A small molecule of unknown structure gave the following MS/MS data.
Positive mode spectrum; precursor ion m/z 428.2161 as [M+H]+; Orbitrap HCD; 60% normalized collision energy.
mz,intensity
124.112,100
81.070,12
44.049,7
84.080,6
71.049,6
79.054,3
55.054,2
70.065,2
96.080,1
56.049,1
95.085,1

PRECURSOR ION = C21H29F3N3O3+
DIAGNOSTIC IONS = 84.080 = tetrahydropyridinium (piperidine type)
FORMULA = C21H28F3N3O3
GROUPS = amide; tertiary amine; pyridine; piperidine; trifluoromethyl
SMILES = O=C(C1CCCO1)N1CCC(N2CCC(Oc3ccc(C(F)(F)F)cn3)CC2)CC1
